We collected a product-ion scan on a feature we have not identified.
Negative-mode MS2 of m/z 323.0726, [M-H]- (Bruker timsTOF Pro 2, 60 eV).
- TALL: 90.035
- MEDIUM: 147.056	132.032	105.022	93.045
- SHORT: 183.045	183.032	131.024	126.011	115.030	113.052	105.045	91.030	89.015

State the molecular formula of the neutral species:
C14H14ClFN4O2
Canonical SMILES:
CNC(=O)c1ccc(NC(=O)c2cnn(CCF)c2)cc1Cl
Title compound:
N-[3-chloro-4-(methylcarbamoyl)phenyl]-1-(2-fluoroethyl)-1H-pyrazole-4-carboxamide
